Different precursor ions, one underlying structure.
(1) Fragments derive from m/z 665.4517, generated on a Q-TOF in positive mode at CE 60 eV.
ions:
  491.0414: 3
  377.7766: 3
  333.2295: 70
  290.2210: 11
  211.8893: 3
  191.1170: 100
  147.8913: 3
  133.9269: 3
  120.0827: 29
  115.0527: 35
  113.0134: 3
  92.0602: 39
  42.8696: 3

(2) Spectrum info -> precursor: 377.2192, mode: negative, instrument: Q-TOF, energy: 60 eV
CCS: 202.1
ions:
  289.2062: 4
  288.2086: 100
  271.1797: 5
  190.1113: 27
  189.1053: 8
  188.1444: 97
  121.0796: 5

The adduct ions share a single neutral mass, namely 332.2222 from 665.4517 as [2M+H]+; 332.2210 from 377.2192 as [M+HCOO]-.
Q: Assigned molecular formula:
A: C18H28N4O2
Q: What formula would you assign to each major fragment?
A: from the [2M+H]+ precursor, 333.2295 C18H29N4O2+; 191.1170 C11H15N2O+; 120.0827 C8H10N+; 115.0527 C9H7+; 92.0602 C7H8+
Q: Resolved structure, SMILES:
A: CC(NC(N)=O)C(=O)NCc1ccc(CN2CCCCCC2)cc1
Q: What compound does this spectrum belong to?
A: N-({4-[(azepan-1-yl)methyl]phenyl}methyl)-2-(carbamoylamino)propanamide
